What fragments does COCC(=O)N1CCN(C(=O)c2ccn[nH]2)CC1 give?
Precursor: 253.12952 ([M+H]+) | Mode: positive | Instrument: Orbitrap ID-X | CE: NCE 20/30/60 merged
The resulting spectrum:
mass_to_charge: [95.02371, 193.10855, 159.11276, 253.12978, 113.03429, 138.06611, 45.03337, 116.07042, 99.09143, 70.06482, 56.04925, 94.03966, 84.06799, 164.08180, 181.10843, 221.10365]
height: [1.00, 0.59, 0.59, 0.54, 0.39, 0.34, 0.14, 0.10, 0.07, 0.07, 0.07, 0.07, 0.06, 0.05, 0.05, 0.04]
